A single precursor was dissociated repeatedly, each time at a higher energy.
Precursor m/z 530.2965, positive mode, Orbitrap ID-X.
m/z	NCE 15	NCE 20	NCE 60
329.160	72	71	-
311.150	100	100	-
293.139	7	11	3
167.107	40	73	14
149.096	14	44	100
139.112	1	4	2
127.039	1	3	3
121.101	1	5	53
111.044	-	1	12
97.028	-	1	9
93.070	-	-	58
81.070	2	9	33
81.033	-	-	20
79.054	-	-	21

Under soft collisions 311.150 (C16H23O6+) leads; under hard collisions 149.096 (C10H13O+) leads.
Adduct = [M+NH4]+
Formula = C26H40O10
Smiles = CC(C)(O)C1CC=C(C(=O)OCC2OC(OC(=O)C3=CCC(C(C)(C)O)CC3)C(O)C(O)C2O)CC1
Name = Cuniloside B
